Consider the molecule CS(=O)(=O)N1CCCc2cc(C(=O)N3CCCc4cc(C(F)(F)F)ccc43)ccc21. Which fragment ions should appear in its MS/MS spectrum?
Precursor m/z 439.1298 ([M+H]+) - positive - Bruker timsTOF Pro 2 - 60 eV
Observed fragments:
130.066:55[C9H8N+] 131.073:999[C9H9N+] 158.061:68 159.069:161 200.032:42[C9H5F3NO+] 238.054:130[C11H12NO3S+]
Collision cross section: 199.8
